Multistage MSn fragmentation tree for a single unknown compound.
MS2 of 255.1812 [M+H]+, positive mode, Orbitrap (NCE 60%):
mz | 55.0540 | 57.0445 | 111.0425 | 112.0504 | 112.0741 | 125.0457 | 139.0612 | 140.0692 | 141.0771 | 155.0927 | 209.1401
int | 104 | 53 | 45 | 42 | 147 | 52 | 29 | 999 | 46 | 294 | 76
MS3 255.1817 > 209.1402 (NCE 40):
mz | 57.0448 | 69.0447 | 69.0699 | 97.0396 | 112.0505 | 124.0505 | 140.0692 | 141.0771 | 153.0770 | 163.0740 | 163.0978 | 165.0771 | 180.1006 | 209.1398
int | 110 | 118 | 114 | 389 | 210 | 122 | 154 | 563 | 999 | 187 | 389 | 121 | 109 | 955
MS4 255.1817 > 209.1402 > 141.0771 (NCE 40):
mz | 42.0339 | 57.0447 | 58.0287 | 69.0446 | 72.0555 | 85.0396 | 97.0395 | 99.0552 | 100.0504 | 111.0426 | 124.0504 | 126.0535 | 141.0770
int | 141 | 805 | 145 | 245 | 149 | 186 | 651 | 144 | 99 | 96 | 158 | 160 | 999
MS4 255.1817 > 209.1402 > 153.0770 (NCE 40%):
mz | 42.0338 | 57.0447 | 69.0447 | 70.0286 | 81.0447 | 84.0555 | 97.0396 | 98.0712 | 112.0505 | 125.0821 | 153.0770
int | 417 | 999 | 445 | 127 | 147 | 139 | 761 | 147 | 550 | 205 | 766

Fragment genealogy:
C12H23N4O2+ -(C2H6O)-> C10H17N4O+ -(C5H8)-> C5H9N4O+
C12H23N4O2+ -(C2H6O)-> C10H17N4O+ -(C4H8)-> C6H9N4O+
1. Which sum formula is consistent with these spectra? C12H22N4O2
2. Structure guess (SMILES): CCCCC(CO)Nc1nc(NC)ncc1OC
3. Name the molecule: Interferon receptor agonist
